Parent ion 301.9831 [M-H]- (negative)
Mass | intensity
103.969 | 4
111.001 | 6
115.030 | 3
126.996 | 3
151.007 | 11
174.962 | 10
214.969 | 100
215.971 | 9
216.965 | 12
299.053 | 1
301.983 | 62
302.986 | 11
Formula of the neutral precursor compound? C10H10ClN3O2S2
Peak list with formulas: 174.962 C6H4ClO2S-, 111.001 C6H4Cl-
Double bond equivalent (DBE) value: 7
Output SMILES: CCc1nnc(NS(=O)(=O)c2ccc(Cl)cc2)s1
What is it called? 4-chloro-N-(5-ethyl-1,3,4-thiadiazol-2-yl)benzene-1-sulfonamide
Instrument: Bruker timsTOF Pro 2
Energy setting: stepped 20/40/60 eV
CCS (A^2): 164.0
